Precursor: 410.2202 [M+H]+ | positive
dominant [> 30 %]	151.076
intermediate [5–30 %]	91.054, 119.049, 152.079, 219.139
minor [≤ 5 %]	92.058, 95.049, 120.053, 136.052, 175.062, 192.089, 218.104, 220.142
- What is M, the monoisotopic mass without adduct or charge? 409.2114
- Assigned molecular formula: C22H27N5O3
- Note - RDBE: 12
- Suggested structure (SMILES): COc1cc(C(C)NC(=O)c2nc3nc(C)cc(C)n3n2)ccc1OC1CCCC1
- Library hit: N-{1-[4-(cyclopentyloxy)-3-methoxyphenyl]ethyl}-5,7-dimethyl-[1,2,4]triazolo[1,5-a]pyrimidine-2-carboxamide
- Instrument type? Bruker timsTOF Pro 2
- Collision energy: stepped 20/40/60 eV
- CCS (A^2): 216.2
